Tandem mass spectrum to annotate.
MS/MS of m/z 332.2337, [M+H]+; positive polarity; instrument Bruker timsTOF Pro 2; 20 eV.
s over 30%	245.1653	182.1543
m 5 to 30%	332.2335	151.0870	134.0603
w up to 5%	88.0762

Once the [M+H]+ adduct is accounted for, M = 332.2337 - 1.0073 = 331.2264 Da.
The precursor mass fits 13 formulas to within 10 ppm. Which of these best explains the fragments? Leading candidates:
C19H29N3O2 +1.3 ppm, 100%
C9H27F2N9O2 +2.6 ppm, 68%
C14H30ClN7 +3.9 ppm, 72%
C12H26FN9O +6.0 ppm, 97%
Formula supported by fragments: C19H29N3O2, +1.3 ppm, RDBE 7.
Assigned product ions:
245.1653 C15H21N2O+, loss of morpholine (C4H9NO)
182.1543 C11H20NO+, loss of C8H10N2O
151.0870 C8H11N2O+, loss of C11H19NO
134.0603 C8H8NO+, loss of C11H22N2O
Matched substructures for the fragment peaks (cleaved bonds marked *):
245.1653 *C1(CNCc2cccc(C(N)=O)c2)CCCCC1
182.1543 *CC1(N2CCOCC2)CCCCC1
151.0870 *NCc1cccc(C(N)=O)c1
134.0603 *Cc1cccc(C(N)=O)c1
Taken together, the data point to 3-[({[1-(morpholin-4-yl)cyclohexyl]methyl}amino)methyl]benzamide (C19H29N3O2; c1cc(CNCC2(N3CCOCC3)CCCCC2)cc(C(N)=O)c1).
